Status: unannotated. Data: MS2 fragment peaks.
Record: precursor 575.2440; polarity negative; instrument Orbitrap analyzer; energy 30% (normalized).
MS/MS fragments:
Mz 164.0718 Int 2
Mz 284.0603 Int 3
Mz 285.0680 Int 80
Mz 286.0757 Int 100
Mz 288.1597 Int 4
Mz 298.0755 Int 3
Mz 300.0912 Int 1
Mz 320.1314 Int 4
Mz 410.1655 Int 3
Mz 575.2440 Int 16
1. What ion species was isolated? [M-H]-
2. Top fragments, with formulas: 320.1314 C17H22NO3S-; 288.1597 C17H22NO3-; 286.0757 C13H12N5OS-
3. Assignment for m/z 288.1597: C17H22NO3-
4. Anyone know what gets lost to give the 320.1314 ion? C13H13N5O
5. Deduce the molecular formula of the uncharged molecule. C30H36N6O4S
6. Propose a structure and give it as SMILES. CCOC(=O)c1cccc(NC(=O)CCCCCCCSc2nnc(Cc3nn(C)c(=O)c4ccccc34)n2C)c1
7. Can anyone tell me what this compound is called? IL-15-IN-1
